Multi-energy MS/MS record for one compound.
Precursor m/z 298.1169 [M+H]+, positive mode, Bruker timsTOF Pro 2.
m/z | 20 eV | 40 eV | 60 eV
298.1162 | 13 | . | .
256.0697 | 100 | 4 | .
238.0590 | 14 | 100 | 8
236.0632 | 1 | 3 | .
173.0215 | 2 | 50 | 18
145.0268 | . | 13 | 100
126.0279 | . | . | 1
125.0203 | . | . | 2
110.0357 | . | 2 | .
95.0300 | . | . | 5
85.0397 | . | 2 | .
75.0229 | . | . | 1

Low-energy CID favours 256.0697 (C11H9F3N3O+), whereas high-energy CID favours 145.0268 (C7H4F3+).
Which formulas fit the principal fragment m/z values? 256.0697 C11H9F3N3O+; 238.0590 C11H7F3N3+; 173.0215 C8H4F3O+; 145.0268 C7H4F3+
Formula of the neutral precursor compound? C14H14F3N3O
Q: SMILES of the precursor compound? CC(C)n1nccc1NC(=O)c1cccc(C(F)(F)F)c1
